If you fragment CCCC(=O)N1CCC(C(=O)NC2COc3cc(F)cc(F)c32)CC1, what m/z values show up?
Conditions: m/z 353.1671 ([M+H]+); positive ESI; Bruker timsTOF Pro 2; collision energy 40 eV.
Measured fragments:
peak 84.081 181 C5H10N+ / peak 112.076 999 C6H10NO+ / peak 127.036 735 C7H5F2+ / peak 129.103 199 C6H13N2O+ / peak 155.031 595 C8H5F2O+
